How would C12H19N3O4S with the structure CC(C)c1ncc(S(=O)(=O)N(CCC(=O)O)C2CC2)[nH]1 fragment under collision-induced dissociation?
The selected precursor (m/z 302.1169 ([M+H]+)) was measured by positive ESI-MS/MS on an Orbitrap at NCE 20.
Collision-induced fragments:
medium (5-30%):
62.018 / 94.065 / 130.086
tall (above 30% of base peak):
129.079 / 146.081 / 159.059 / 191.049 / 230.096 / 242.096 / 284.107 / 302.118
